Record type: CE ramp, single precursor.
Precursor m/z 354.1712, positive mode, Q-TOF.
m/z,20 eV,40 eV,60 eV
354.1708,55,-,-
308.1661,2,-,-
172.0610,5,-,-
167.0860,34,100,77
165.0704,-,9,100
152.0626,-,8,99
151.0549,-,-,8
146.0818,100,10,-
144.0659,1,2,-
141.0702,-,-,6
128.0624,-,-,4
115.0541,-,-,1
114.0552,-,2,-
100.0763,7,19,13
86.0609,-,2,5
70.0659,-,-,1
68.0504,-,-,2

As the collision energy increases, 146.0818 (C6H12NO3+) gives way to 165.0704 (C13H9+) as the dominant ion.
ADDUCT	[M+H]+
FRAGMENTS	167.0860 C13H11+, 165.0704 C13H9+, 146.0818 C6H12NO3+, 100.0763 C5H10NO+
FORMULA	C21H23NO4
SMILES	COC1(C(=O)O)CCN(C(=O)CC(c2ccccc2)c2ccccc2)C1
NAME	1-(3,3-diphenylpropanoyl)-3-methoxypyrrolidine-3-carboxylic acid
